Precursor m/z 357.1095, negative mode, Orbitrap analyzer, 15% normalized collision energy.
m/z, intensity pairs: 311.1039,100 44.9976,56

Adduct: [M+HCOO]-
Formula: C17H16N2O4
Rdbe: 11
Smiles: COc1ccc(-c2nc3ccc(NC(C)=O)cc3o2)cc1OC
Name: N-[2-(3,4-dimethoxyphenyl)-1,3-benzoxazol-6-yl]acetamide
